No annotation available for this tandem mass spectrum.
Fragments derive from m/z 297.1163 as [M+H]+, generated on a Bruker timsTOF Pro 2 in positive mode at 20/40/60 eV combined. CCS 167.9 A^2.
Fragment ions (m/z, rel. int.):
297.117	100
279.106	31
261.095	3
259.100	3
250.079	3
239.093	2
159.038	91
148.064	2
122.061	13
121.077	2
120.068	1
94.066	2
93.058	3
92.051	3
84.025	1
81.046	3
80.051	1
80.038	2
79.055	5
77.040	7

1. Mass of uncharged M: 296.1085
2. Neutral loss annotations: H2O (water) to 279.106; H4O2 (two waters) to 261.095
3. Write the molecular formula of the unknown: C13H14F2N4O2
4. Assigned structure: Cn1nc(C(=O)NCc2cccc(CO)n2)cc1C(F)F
